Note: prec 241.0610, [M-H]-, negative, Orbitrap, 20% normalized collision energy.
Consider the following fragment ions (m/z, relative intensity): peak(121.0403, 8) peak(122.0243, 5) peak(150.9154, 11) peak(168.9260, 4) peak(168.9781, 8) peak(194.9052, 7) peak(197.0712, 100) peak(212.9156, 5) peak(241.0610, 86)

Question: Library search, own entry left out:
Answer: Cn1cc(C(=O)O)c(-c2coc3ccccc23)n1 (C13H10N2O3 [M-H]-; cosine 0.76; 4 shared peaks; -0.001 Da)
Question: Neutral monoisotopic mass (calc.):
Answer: 242.0691
Question: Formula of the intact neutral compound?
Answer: C13H10N2O3
Question: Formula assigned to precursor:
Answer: C13H9N2O3-
Question: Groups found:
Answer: carboxylic acid, amide, benzene ring, pyridine
Question: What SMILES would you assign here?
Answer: O=C(O)c1cccc(NC(=O)c2cccnc2)c1
